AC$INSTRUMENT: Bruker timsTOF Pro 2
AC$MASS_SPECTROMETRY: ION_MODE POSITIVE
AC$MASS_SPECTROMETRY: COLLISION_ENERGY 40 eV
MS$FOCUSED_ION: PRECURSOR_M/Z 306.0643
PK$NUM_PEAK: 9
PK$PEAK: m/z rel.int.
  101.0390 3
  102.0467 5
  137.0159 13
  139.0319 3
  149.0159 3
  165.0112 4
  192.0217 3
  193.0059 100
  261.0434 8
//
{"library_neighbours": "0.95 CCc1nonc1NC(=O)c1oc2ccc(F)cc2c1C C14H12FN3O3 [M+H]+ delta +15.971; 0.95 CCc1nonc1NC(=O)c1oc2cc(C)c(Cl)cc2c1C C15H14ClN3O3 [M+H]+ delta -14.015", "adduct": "[M+H]+", "formula": "C14H12ClN3O3", "precursor_ion": "C14H13ClN3O3+", "fragments": "193.0059 C10H6ClO2+, 165.0112 C9H6ClO+, 139.0319 C8H8Cl+, 137.0159 C8H6Cl+, 102.0467 C8H6+", "smiles": "CCc1nonc1NC(=O)c1oc2ccc(Cl)cc2c1C"}
